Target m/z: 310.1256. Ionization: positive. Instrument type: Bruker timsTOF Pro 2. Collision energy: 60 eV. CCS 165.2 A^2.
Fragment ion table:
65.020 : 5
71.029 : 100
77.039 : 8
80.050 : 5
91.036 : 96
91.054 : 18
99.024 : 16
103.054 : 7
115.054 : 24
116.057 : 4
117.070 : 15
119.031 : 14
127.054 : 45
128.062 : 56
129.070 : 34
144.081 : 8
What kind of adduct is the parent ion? [M+H]+
Identify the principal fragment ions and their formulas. 129.070 C10H9+; 128.062 C10H8+; 127.054 C10H7+; 91.036 C4H5F2+; 71.029 C4H4F+
Formula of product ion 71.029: C4H4F+
The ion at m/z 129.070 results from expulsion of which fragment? C6H9F2NO3
Anyone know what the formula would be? C16H17F2NO3
RDBE: 8
Does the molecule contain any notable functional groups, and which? carboxylic acid, amide, benzene ring, pyrrolidine
Putative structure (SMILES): O=C(O)C1CN(C(=O)C2(C(F)F)CC2)CC1c1ccccc1
